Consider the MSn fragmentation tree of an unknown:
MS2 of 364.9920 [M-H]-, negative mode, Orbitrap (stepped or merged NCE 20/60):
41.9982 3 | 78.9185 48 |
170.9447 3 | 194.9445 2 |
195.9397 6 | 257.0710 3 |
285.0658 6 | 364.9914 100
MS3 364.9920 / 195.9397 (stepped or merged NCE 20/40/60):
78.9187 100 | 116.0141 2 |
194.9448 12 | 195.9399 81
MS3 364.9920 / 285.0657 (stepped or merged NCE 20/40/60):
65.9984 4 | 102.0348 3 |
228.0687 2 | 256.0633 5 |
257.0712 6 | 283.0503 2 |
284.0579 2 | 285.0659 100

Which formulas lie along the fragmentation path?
C18H10BrN2O2-, minus BrH gives C18H9N2O2-
1. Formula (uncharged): C18H11BrN2O2
2. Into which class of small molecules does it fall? Phenylpyridines
3. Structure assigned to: TCS PIM-1 1
4. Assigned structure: c1(-c2cc(-c3cc(Br)ccc3O)[nH]c(=O)c2C#N)ccccc1
